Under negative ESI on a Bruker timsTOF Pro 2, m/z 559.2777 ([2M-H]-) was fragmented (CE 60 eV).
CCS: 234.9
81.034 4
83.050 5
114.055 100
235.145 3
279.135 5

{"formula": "C14H20N2O4", "fragments": "279.135 C14H19N2O4-, 235.145 C13H19N2O2-, 114.055 C5H8NO2-, 83.050 C5H7O-, 81.034 C5H5O-", "smiles": "CCc1noc(CC)c1CC(=O)N1CCC(C(=O)O)C1"}
